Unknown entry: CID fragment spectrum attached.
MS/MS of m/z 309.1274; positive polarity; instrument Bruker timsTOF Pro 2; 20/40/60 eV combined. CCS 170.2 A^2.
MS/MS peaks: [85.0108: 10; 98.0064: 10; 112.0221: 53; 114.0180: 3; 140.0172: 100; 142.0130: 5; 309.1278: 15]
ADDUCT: [M+H]+
FORMULA: C15H20N2O3S
SMILES: O=C(O)C1CC2CCCCC2N1C(=O)CCc1cscn1
NAME: 1-[3-(1,3-thiazol-4-yl)propanoyl]-octahydro-1H-indole-2-carboxylic acid
